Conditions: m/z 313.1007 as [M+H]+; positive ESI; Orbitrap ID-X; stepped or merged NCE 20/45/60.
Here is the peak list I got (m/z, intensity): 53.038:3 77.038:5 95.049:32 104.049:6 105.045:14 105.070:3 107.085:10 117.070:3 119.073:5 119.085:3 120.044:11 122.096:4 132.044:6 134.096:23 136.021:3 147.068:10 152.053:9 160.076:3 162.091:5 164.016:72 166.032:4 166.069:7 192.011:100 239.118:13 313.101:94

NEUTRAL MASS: 312.0932
FORMULA: C17H16N2O2S
SMILES: Cc1cc(C)cc(NC(=O)CSc2nc3ccccc3o2)c1
